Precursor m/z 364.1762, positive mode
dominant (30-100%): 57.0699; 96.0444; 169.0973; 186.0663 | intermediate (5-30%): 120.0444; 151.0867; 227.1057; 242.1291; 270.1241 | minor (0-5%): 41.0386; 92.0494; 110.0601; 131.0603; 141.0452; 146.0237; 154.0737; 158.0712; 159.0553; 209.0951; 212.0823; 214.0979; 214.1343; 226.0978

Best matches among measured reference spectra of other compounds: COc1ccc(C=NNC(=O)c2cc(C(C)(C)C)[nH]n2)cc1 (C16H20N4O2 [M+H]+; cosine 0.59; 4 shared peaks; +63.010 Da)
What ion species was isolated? [M+H]+
Formula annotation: C20H21N5O2
What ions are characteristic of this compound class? 57.0699 = butyl cation
Identify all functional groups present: amide; benzene ring; pyridine; pyrazole
Deduced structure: c1ccc(C(=O)Nc2ccncc2)cc1NC(=O)c1cc(C(C)(C)C)[nH]n1
MS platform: Orbitrap ID-X
Collision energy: 60% (normalized)
